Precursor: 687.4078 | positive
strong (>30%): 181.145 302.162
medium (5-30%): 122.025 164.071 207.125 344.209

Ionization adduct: [2M+H]+
Exact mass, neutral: 343.2008
Based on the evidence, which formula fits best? C18H25N5O2
What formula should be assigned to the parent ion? C36H51N10O4+
Substructures: amide; pyridine; piperidine
Please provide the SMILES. CCn1cnnc1C1CCN(C(=O)c2ccc(OC(C)C)nc2)CC1
Best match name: 5-[4-(4-ethyl-4H-1,2,4-triazol-3-yl)piperidine-1-carbonyl]-2-(propan-2-yloxy)pyridine
MS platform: Bruker timsTOF Pro 2
CE: 60 eV
CCS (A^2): 265.7
